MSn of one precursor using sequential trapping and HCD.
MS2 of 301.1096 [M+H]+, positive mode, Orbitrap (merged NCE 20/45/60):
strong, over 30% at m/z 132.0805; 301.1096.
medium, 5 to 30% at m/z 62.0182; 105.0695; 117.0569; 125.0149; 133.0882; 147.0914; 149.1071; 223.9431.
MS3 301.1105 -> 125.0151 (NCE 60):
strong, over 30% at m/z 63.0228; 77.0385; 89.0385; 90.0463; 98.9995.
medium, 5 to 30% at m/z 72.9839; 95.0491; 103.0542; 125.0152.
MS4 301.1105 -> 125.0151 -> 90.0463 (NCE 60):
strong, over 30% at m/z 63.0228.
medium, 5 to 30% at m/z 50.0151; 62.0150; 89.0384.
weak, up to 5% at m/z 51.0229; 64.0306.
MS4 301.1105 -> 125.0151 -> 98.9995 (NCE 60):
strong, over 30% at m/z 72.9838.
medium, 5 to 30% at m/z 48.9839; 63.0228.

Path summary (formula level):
C17H18ClN2O+ -(C10H12N2O)-> C7H6Cl+ -(Cl)-> C7H6+
C17H18ClN2O+ -(C10H12N2O)-> C7H6Cl+ -(C2H2)-> C5H4Cl+
Question: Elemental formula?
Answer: C17H17ClN2O
Question: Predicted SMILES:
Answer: c1ncc(CNC(=O)Cc2ccc(Cl)cc2)cc1C1CC1
